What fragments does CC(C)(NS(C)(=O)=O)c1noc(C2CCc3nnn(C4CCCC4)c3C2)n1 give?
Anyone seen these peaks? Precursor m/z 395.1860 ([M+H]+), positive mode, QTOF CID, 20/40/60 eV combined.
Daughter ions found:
395.187;100 <C17H27N6O3S+>
122.071;49 <C6H8N3+>
232.120;27 <C11H14N5O+>
327.124;11 <C12H19N6O3S+>
136.043;10 <C4H10NO2S+>
94.066;10
150.067;6 <C7H8N3O+>
260.151;5 <C13H18N5O+>
192.089;4 <C8H10N5O+>
77.039;4
67.055;3 <C5H7+>
204.114;2
Ion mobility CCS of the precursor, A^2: 182.9
